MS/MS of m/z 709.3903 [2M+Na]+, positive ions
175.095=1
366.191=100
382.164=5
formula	C18H25N5O2
precursor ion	C36H50N10NaO4+
rdbe	9
name	N-[1-(2-methoxy-5-methylphenyl)ethyl]-4-(4H-1,2,4-triazol-3-yl)piperidine-1-carboxamide
smiles	COc1ccc(C)cc1C(C)NC(=O)N1CCC(c2nnc[nH]2)CC1
instrument	Bruker timsTOF Pro 2
collision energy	40 eV
ccs	260.8
